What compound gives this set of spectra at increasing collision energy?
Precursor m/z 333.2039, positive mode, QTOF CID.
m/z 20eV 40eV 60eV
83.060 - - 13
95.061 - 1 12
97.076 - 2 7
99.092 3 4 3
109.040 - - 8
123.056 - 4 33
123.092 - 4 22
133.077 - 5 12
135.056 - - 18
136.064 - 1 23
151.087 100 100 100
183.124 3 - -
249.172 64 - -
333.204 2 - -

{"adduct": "[M+H]+", "fragments": "249.172 C13H21N4O+, 151.087 C8H11N2O+, 135.056 C7H7N2O+, 133.077 C8H9N2+, 123.092 C7H11N2+, 123.056 C6H7N2O+, 95.061 C5H7N2+, 83.060 C4H7N2+", "formula": "C16H24N6O2", "smiles": "Cc1noc(C2CN(C(=O)c3c(C)n[nH]c3C(C)C)CCN2C)n1"}
